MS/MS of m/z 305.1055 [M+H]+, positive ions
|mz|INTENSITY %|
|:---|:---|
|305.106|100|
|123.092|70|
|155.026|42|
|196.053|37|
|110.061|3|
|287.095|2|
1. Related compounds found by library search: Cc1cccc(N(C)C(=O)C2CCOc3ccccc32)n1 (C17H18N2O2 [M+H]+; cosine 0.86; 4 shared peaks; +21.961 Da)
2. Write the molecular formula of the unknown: C16H17ClN2O2
3. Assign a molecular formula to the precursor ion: C16H18ClN2O2+
4. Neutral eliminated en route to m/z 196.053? C6H7NO
5. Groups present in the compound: amide, methoxy, benzene ring, pyridine, aryl chloride
6. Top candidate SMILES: COc1cc(CC(=O)N(C)c2cccc(C)n2)ccc1Cl
7. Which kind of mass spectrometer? Bruker timsTOF Pro 2
8. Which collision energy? 20 eV
9. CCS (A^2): 173.1
